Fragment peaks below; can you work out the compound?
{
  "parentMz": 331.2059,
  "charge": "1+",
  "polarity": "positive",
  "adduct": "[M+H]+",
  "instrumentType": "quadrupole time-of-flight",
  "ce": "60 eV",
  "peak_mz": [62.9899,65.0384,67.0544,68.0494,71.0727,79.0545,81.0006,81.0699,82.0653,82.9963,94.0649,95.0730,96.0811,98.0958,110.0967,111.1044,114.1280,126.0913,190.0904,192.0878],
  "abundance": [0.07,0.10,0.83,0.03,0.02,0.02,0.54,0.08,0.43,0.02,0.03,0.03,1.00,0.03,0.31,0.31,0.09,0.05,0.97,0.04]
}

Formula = C16H30N2O3S
Smiles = CC1CC(C)CN(C(=O)CN(C)C2CCCC2S(C)(=O)=O)C1
